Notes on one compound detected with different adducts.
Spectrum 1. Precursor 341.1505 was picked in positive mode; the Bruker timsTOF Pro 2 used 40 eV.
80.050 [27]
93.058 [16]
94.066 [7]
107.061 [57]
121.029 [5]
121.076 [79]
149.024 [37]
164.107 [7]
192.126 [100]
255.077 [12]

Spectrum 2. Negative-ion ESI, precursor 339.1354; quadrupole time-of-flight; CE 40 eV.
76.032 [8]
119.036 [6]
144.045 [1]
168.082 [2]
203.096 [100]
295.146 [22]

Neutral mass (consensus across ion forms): 340.1432 from 341.1505 as [M+H]+, 340.1427 from 339.1354 as [M-H]-
Predicted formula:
C19H20N2O4
Top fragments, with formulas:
from the [M-H]- precursor, 295.146 C18H19N2O2-, 203.096 C12H13NO2-, 76.032 C6H4-
SMILES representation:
C(=O)(c1ccc(C(=O)O)cc1)N(Cc1ccncc1)CC1CCCO1
